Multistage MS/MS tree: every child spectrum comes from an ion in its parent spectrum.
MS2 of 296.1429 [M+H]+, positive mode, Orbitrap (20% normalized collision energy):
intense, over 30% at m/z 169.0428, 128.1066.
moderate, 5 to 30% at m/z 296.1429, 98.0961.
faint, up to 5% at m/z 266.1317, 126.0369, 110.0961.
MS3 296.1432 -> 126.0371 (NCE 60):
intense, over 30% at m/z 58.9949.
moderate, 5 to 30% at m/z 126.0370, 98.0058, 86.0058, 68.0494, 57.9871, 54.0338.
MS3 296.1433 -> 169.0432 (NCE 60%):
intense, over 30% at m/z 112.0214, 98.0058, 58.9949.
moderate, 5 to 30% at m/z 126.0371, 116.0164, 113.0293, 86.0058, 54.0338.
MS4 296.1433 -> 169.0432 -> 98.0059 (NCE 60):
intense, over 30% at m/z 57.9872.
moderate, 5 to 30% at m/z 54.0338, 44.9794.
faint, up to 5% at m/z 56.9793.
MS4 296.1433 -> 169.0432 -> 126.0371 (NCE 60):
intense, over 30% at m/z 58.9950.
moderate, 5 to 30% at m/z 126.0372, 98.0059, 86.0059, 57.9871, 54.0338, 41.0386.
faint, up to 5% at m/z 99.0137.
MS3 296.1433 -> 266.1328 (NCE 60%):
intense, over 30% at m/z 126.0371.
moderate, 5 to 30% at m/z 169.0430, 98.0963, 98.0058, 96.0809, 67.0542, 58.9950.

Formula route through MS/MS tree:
C14H22N3O2S+ -(C8H14N2O2)-> C6H8NS+
C14H22N3O2S+ -(C7H13NO)-> C7H9N2OS+ -(C3H5NO)-> C4H4NS+
C14H22N3O2S+ -(C7H13NO)-> C7H9N2OS+ -(CHNO)-> C6H8NS+
C14H22N3O2S+ -(CH2O)-> C13H20N3OS+
Formula: C14H21N3O2S
Inferred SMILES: CC(CNC(=O)N1CCC2(CCO2)CC1)c1nccs1
